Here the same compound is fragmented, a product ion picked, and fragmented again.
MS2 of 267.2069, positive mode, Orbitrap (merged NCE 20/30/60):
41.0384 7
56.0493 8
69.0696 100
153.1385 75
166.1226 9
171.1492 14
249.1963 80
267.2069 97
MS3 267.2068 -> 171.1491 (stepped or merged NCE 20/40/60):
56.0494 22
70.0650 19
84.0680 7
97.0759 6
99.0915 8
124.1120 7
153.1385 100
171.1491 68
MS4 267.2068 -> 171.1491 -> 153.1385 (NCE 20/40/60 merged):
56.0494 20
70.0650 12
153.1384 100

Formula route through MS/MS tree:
C15H27N2O2+ -(C6H8O)-> C9H19N2O+ -(H2O)-> C9H17N2+
{"adduct": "[M+H]+", "formula": "C15H26N2O2", "smiles": "O=C(C1CCCC1)N1CCN(CC(O)C2CC2)CC1"}
